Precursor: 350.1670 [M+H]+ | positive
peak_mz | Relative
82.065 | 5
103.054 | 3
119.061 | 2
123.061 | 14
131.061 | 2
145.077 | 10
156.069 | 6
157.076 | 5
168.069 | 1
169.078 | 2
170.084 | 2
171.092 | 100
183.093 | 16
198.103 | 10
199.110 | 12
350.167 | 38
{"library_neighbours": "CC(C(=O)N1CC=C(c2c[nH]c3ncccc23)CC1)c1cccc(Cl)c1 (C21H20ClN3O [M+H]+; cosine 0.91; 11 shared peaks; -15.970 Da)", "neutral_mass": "349.1590", "formula": "C21H20FN3O", "fragments": "199.110 C14H15O+, 157.076 C10H9N2+, 123.061 C8H8F+, 103.054 C8H7+, 82.065 C5H8N+", "smiles": "CC(C(=O)N1CC=C(c2c[nH]c3ncccc23)CC1)c1cccc(F)c1", "instrument": "Bruker timsTOF Pro 2", "collision_energy": "40 eV", "ccs": "184.4"}
